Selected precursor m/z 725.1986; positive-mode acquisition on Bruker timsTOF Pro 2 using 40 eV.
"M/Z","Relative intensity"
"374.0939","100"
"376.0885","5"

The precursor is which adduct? [2M+Na]+. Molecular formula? C19H17N3O2S.
